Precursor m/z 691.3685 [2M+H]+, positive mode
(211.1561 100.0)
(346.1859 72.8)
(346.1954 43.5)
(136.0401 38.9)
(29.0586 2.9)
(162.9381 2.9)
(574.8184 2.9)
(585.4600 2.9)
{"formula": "C17H23N5O3", "precursor_ion": "C34H47N10O6+", "rdbe": "9", "smiles": "C1(c2nc(C(C)(C)C)n[nH]2)CN(C(=O)Cn2ccccc2=O)CCO1", "name": "1-{2-[2-(3-tert-butyl-1H-1,2,4-triazol-5-yl)morpholin-4-yl]-2-oxoethyl}-1,2-dihydropyridin-2-one", "instrument": "Bruker timsTOF Pro 2", "collision_energy": "40 eV", "ccs": "238.8"}
